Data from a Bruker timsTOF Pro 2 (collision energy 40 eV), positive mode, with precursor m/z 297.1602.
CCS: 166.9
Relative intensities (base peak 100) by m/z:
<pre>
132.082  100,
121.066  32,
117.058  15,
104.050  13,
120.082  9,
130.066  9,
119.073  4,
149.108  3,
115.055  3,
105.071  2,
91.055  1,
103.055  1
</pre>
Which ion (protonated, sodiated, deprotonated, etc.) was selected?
[M+H]+
Computed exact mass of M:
296.1525
Formula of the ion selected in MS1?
C18H21N2O2+
Dominant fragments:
149.108 C9H13N2+; 132.082 C9H10N+; 130.066 C9H8N+; 121.066 C8H9O+; 120.082 C8H10N+; 119.073 C8H9N+; 117.058 C8H7N+; 104.050 C7H6N+
m/z 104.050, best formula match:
C7H6N+
If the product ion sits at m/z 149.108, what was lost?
C9H8O2
Diagnostic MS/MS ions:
121.066 = methoxybenzyl
Write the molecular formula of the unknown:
C18H20N2O2
Count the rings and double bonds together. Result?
10
functional_groups:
amide; methoxy; benzene ring; pyridine
Top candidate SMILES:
COc1ccc(CC(=O)NCC2(c3ccncc3)CC2)cc1
